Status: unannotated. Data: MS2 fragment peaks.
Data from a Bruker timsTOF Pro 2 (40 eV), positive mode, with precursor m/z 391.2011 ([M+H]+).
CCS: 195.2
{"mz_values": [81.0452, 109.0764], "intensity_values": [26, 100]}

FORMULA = C19H27ClN6O
SMILES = CCn1cc(CN2CCCN(c3ncc(C(=O)N(C)C)cc3Cl)CC2)cn1
NAME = 5-chloro-6-{4-[(1-ethyl-1H-pyrazol-4-yl)methyl]-1,4-diazepan-1-yl}-N,N-dimethylpyridine-3-carboxamide
